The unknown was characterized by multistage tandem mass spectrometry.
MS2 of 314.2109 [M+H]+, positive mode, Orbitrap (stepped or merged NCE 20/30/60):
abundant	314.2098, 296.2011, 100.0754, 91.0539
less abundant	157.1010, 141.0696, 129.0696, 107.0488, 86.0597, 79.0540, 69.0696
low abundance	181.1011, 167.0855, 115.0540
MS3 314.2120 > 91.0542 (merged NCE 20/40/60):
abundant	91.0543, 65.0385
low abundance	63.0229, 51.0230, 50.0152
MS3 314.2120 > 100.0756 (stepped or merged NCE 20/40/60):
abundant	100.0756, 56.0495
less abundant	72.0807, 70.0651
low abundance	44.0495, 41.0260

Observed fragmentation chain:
C20H28NO2+ -(C13H21NO2)-> C7H7+
C20H28NO2+ -(C15H18O)-> C5H10NO+
Question: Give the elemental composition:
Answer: C20H27NO2
Question: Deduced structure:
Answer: OC(CC#CCN1CCOCC1)(c1ccccc1)C1CCCC1
